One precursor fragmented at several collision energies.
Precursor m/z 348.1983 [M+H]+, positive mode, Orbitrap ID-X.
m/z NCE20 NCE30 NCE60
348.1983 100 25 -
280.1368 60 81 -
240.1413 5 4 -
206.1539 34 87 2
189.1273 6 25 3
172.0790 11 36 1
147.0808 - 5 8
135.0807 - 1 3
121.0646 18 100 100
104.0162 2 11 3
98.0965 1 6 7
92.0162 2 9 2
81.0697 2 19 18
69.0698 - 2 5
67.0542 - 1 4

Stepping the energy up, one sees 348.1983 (C20H30NO2S+) lose its lead to 121.0646 (C8H9O+).
Fragments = 280.1368 C15H22NO2S+, 206.1539 C13H20NO+, 189.1273 C13H17O+, 172.0790 C8H14NOS+, 121.0646 C8H9O+, 104.0162 C3H6NOS+, 81.0697 C6H9+
Formula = C20H29NO2S
Smiles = COc1ccc(C2CCCCN(C(=O)CSC3CCCC3)C2)cc1
